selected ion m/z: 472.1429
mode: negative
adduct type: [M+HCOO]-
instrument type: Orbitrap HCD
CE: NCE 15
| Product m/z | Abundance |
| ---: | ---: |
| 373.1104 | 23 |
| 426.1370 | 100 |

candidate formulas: C15H20F2N9O2P (+0.3 ppm), C24H18FN5O2 (+0.6 ppm), C12H22FN7O9 (-3.8 ppm), C14H25F4NO9 (-4.3 ppm); 95 CHNOPSFCl formulas within 5 ppm
formula: C24H18FN5O2
smiles: c1cc(-c2nn(CCC#N)cc2C(=O)Nc2ccc(F)c(C(N)=O)c2)c2ccccc2c1
